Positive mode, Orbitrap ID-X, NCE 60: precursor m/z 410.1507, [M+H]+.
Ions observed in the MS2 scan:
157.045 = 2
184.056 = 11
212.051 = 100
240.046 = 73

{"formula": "C22H20FN3O4", "smiles": "O=C(c1ccc(-c2nc3ccc(F)cc3o2)cc1)N1CCN(C(=O)C2(O)CC2)CC1"}
